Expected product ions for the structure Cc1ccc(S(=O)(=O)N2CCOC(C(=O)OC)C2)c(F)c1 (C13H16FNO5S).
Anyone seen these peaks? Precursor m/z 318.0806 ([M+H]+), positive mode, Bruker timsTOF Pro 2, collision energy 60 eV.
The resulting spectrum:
tall [over 30%]: 83.030; 109.046 [C7H6F+]. medium [5 to 30%]: 84.045 [C4H6NO+]; 97.046 [C6H6F+]; 125.040. short [up to 5%]: 77.039 [C6H5+]; 109.012; 157.012 [C7H6FOS+].
